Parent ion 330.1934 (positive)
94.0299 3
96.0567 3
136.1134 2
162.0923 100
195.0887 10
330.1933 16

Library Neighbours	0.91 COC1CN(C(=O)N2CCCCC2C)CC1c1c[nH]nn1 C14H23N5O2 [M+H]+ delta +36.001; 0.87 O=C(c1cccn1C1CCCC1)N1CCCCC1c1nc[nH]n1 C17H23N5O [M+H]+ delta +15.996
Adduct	[M+H]+
Neutral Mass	329.1852
Candidate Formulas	C17H23N5O2 (+2.9 ppm), C14H27N5O2S (-7.4 ppm), C12H21F2N9 (-8.1 ppm); 25 CHNOPSFCl formulas within 10 ppm
Formula	C17H23N5O2
Name	5-[(2S,4R)-1-(1-cyclopentyl-1H-pyrrole-2-carbonyl)-4-methoxypyrrolidin-2-yl]-1H-1,2,4-triazole
Smiles	COC1CC(c2ncn[nH]2)N(C(=O)c2cccn2C2CCCC2)C1
Instrument	Bruker timsTOF Pro 2
Collision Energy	20 eV
Ccs	178.3
